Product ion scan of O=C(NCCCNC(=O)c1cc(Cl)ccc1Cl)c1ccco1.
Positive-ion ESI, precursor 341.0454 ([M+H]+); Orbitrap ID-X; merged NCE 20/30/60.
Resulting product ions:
341.0453 31 C15H15Cl2N2O3+
230.0140 58 C10H10Cl2NO+
172.9554 100 C7H3Cl2O+
152.0706 73 C8H10NO2+
151.0863 12 C8H11N2O+
124.0392 11 C6H6NO2+
95.0123 56 C5H3O2+
